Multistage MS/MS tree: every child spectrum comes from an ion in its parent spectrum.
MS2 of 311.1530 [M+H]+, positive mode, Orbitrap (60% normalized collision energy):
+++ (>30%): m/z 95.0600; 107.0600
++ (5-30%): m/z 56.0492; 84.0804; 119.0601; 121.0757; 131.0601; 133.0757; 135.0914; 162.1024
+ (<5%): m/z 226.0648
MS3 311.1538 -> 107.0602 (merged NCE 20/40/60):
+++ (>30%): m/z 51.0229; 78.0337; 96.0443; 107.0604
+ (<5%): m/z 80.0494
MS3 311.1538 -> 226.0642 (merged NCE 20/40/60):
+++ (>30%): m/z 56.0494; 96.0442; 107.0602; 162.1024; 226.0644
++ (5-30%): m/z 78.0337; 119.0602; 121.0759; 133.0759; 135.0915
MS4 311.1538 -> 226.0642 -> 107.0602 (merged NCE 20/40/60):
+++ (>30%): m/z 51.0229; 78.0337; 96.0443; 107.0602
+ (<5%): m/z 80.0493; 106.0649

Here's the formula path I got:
C14H23N4O2S+ -(C8H16N2O2S)-> C6H7N2+
C14H23N4O2S+ -(C5H11N)-> C9H12N3O2S+ -(C3H5NO2S)-> C6H7N2+
Which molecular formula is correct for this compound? C14H22N4O2S. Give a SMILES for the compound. O=S(=O)(N1CCCCC1)N1CCN(c2ccccn2)CC1.
